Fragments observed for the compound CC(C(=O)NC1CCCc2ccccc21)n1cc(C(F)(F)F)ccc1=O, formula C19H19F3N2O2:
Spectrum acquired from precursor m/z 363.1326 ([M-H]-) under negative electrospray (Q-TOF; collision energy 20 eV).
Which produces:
strong (>30%): 162.017 170.042 190.049 363.134
medium (5-30%): 144.027
weak (<5%): 124.057
Collision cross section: 182.9
